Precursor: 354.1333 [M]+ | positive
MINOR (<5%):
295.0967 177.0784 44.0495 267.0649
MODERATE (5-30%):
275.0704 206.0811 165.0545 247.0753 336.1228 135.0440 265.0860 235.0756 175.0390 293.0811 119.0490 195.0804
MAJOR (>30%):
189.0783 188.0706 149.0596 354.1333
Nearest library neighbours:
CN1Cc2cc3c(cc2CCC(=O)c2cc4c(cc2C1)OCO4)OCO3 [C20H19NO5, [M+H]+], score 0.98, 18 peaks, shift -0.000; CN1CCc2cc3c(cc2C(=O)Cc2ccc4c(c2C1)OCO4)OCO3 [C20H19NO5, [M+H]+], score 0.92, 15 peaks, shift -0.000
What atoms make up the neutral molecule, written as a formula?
C20H20NO5+
List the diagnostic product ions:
135.0440 = methylenedioxybenzyl or methoxybenzoyl
Class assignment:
Protoberberine alkaloids and derivatives
What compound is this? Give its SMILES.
OC12Cc3ccc4c(c3C[N+]1(C)CCc1cc3c(cc12)OCO3)OCO4
Name:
Hydroprotopine
MS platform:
Orbitrap ID-X
CE:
NCE 45%
